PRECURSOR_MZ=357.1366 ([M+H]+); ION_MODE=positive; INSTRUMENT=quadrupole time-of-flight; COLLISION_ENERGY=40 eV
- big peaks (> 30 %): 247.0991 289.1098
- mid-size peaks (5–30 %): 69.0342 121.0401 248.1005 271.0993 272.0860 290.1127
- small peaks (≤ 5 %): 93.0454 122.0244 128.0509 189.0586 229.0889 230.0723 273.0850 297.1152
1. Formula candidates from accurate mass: C18H17FN4O3 (+2.4 ppm), C18H25FO2S2 (+3.7 ppm), C21H16N4O2 (+5.6 ppm), C15H21FN4O3S (-7.1 ppm); 81 CHNOPSFCl formulas within 10 ppm
2. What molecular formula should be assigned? C18H17FN4O3
3. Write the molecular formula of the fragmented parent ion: C18H18FN4O3+
4. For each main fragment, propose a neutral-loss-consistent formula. 297.1152 C16H14FN4O+, 289.1098 C14H14FN4O2+, 271.0993 C14H12FN4O+, 247.0991 C12H12FN4O+, 230.0723 C12H9FN3O+, 229.0889 C12H10FN4+, 121.0401 C6H5N2O+, 69.0342 C4H5O+
5. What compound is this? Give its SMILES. CC(=O)Nc1cc(NC(=O)c2ccnc(NC(=O)C3CC3)c2)ccc1F
